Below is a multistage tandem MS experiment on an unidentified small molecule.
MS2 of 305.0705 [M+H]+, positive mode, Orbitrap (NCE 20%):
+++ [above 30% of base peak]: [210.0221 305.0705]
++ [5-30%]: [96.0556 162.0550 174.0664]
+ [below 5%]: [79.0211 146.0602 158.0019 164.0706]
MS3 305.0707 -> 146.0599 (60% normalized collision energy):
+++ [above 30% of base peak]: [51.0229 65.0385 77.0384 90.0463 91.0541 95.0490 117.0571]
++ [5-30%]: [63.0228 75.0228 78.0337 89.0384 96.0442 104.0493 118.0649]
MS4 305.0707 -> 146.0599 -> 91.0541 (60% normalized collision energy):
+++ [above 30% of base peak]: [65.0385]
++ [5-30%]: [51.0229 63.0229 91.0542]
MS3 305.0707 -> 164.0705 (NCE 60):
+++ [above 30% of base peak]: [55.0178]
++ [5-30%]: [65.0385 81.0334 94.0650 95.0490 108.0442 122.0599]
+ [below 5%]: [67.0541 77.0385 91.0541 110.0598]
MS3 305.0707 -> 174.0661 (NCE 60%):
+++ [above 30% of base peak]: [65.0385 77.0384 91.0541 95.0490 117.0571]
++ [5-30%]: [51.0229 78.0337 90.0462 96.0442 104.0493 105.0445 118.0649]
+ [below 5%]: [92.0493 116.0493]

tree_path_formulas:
C13H13N4O3S+ -(C4H5N3O2S)-> C9H8NO+ -(C2HNO)-> C7H7+
FORMULA: C13H12N4O3S
SMILES: O=C1CCc2cc(S(=O)(=O)Nc3cccnn3)ccc2N1
